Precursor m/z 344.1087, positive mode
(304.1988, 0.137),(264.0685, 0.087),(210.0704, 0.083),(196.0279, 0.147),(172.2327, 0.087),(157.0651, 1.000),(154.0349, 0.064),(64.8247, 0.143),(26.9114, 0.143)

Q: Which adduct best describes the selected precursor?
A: [M+H]+
Q: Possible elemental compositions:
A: C16H22ClNO3S (+1.5 ppm), C9H18F5N3O3S (+7.3 ppm), C10H11F6N7 (+9.9 ppm); 76 CHNOPSFCl formulas within 10 ppm
Q: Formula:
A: C16H22ClNO3S
Q: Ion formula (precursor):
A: C16H23ClNO3S+
Q: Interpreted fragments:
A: 264.0685 C13H14NO3S+
Q: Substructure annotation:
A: amide; sulfone; benzene ring; piperidine; aryl chloride
Q: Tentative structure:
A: CC1CCN(C(=O)CS(=O)(=O)C(C)c2ccc(Cl)cc2)CC1
Q: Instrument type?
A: Bruker timsTOF Pro 2
Q: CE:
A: 60 eV
Q: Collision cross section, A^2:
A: 259.5
